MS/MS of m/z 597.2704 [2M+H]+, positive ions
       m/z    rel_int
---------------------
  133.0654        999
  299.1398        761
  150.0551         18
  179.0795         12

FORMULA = C17H18N2O3
GROUPS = amide; benzene ring; pyridine
SMILES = Cc1cc(=O)c(C(=O)NCc2ccc3c(c2)CCO3)cn1C
INSTRUMENT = Bruker timsTOF Pro 2
COLLISION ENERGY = stepped 20/40/60 eV
CCS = 226.4
